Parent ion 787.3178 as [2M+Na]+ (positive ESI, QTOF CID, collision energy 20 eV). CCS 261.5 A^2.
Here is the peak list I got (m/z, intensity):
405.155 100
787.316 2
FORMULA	C20H22N4O4
